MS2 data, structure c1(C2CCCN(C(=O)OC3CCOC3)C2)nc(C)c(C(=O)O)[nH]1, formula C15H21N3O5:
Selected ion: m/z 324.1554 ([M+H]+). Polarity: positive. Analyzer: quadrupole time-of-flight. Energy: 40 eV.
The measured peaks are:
192.114 999 C10H14N3O+
218.093 601 C11H12N3O2+
163.087 331 C9H11N2O+
165.103 252 C9H13N2O+
220.109 247 C11H14N3O2+
194.129 125 C10H16N3O+
236.104 91 C11H14N3O3+
175.087 87 C10H11N2O+
210.124 49 C10H16N3O2+
71.050 40 C4H7O+
177.103 39 C10H13N2O+
135.056 38 C7H7N2O+
201.067 35 C11H9N2O2+
123.056 30 C6H7N2O+
161.072 25 C9H9N2O+
147.092 25 C9H11N2+
135.093 23 C8H11N2+
190.098 23 C10H12N3O+
137.072 21 C7H9N2O+
149.072 21 C8H9N2O+
